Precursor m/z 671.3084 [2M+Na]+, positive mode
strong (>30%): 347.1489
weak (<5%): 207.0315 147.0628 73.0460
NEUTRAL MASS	324.1598
FORMULA	C15H21FN4O3
SMILES	CC(NC(N)=O)C(=O)N(CC(=O)Nc1ccc(F)cc1)C(C)C
INSTRUMENT	Bruker timsTOF Pro 2
COLLISION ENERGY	40 eV
CCS	238.1
